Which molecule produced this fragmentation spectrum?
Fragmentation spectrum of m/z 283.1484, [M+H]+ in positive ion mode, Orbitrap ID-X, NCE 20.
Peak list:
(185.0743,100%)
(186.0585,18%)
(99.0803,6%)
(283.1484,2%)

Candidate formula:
C14H22N2O2S
Present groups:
amide; thiazole
SMILES:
CC(C)Cc1nc(C(=O)NC2(C)CCOCC2)cs1
